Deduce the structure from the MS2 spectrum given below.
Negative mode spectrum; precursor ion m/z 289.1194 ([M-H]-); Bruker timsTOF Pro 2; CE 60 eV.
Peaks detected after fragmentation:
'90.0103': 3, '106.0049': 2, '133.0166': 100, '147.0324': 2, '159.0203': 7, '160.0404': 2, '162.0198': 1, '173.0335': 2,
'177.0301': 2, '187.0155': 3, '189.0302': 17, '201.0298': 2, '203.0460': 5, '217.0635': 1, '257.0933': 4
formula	C15H18N2O4
smiles	COC1CCCN(C(=O)c2ccc3oc(=O)[nH]c3c2)CC1
